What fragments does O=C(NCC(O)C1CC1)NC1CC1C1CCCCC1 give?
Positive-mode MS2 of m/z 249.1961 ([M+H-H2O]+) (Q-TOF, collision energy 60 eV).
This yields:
- intense (30-100%): 67.055 [C5H7+], 79.055 [C6H7+], 81.070 [C6H9+]
- moderate (5-30%): 65.038 [C5H5+], 68.050 [C4H6N+], 69.057 [C4H7N+], 77.039 [C6H5+], 84.081 [C5H10N+]
- faint (0-5%): 80.049 [C5H6N+], 82.030 [C4H4NO+], 82.066 [C5H8N+]
CCS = 165.1
